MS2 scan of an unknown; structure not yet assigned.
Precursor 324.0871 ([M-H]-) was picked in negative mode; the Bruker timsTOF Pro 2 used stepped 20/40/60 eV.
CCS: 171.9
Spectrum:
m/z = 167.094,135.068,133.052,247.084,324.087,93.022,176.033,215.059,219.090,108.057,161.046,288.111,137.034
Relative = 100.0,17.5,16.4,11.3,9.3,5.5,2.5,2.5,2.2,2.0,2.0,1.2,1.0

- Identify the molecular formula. C13H16ClN5O3
- Can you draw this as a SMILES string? COC1CC(c2ncn[nH]2)N(C(=O)Cc2c(C)noc2Cl)C1
